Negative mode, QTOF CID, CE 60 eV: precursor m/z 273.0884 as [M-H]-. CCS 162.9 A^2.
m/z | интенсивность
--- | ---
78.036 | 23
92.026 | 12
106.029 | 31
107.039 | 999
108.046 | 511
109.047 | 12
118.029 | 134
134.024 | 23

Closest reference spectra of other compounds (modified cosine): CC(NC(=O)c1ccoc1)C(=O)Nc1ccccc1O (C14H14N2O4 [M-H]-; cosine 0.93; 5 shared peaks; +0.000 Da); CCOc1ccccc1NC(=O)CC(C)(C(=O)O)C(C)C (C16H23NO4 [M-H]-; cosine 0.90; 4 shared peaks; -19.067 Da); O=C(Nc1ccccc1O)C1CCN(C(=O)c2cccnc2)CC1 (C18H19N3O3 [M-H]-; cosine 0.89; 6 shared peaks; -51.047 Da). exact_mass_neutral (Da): 274.0954. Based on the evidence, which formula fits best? C14H14N2O4. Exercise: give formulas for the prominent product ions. 118.029 C7H4NO-; 108.046 C6H6NO-; 107.039 C6H5NO-; 106.029 C6H4NO-. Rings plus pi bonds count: 9. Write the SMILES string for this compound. O=C(CCNC(=O)c1ccoc1)Nc1ccc(O)cc1.
